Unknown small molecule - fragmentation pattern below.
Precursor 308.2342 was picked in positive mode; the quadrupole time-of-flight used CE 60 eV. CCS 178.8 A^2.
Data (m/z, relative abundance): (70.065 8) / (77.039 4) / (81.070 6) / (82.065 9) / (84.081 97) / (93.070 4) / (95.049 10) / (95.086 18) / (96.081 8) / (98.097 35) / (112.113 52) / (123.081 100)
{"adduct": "[M+H]+", "neutral_mass": "307.2260", "precursor_ion": "C17H30N3O2+", "fragments": "123.081 C8H11O+; 112.113 C7H14N+; 84.081 C5H10N+", "formula": "C17H29N3O2", "rdbe": "5", "groups": "tertiary amine, urea, furan", "smiles": "Cc1cc(C(C)NC(=O)N(C)CC2(N(C)C)CCC2)c(C)o1"}
